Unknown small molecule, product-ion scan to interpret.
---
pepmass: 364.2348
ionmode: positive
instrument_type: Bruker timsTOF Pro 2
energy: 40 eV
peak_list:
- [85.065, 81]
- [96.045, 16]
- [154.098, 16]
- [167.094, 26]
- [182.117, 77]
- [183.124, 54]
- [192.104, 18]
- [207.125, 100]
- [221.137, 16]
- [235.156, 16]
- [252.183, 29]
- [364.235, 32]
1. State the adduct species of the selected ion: [M+H]+
2. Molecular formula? C18H29N5O3
3. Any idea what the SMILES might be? CC1CCC(C(=O)N2CCC(N(C)Cc3cc(=O)[nH]c(N(C)C)n3)C2)O1
